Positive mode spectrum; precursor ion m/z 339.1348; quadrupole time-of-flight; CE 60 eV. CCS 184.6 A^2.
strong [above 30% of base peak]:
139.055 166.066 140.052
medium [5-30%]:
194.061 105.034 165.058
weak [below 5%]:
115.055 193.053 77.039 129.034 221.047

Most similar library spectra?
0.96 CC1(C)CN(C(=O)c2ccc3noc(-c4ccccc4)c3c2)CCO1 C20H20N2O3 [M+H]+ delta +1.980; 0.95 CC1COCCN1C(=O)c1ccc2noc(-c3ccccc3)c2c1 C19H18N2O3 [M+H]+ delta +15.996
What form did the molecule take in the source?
[M+H]+
Molecular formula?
C19H18N2O4
Assigned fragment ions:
194.061 C13H8NO+; 193.053 C13H7NO+; 166.066 C12H8N+; 165.058 C12H7N+; 105.034 C7H5O+; 77.039 C6H5+
Rings/DBs:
12
Structure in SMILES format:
O=C(NCC1COCCO1)c1ccc2noc(-c3ccccc3)c2c1
